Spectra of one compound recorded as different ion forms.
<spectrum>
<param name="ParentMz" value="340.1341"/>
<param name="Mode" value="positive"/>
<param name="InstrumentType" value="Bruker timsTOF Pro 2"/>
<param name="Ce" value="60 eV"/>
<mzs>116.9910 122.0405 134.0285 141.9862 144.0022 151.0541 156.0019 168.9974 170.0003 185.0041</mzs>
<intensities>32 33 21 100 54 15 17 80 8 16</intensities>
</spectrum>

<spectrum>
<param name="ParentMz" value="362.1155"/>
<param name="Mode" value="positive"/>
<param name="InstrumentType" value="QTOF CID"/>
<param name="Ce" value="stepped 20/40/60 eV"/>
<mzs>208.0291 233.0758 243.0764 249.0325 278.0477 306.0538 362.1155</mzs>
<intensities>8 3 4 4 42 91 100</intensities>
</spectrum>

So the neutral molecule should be 339.1268 from 340.1341 as [M+H]+; 339.1263 from 362.1155 as [M+Na]+.
Chemical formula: C15H19ClFN5O
What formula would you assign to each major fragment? from the [M+H]+ precursor, 156.0019 C7H4ClFN+; 144.0022 C6H4ClFN+; 141.9862 C6H2ClFN+
In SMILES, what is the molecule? CC(C)N(C(=O)c1nnn(C(C)(C)C)n1)c1ccc(F)cc1Cl
Name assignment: 2-tert-butyl-N-(2-chloro-4-fluorophenyl)-N-(propan-2-yl)-2H-1,2,3,4-tetrazole-5-carboxamide
